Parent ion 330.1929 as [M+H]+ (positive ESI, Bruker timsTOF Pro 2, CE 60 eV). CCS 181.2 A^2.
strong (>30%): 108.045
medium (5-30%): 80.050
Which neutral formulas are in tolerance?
C17H23N5O2 (+1.4 ppm), C12H26F3N5S (-1.5 ppm), C11H25F2N5O4 (-5.6 ppm), C12H29FN3O4P (-7.1 ppm), C10H28FN7S2 (+7.5 ppm); 26 CHNOPSFCl formulas within 10 ppm
Which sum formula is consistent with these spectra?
C17H23N5O2
Parent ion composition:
C17H24N5O2+
Interpreted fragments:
108.045 C6H6NO+, 80.050 C5H6N+
What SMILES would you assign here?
n1c(COC)n[nH]c1C1CN(C(=O)c2ccn(C)c2)CC1C1CC1
